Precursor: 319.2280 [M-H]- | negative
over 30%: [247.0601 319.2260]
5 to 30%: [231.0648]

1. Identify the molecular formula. C20H32O3
2. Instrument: Orbitrap ID-X
3. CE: NCE 20
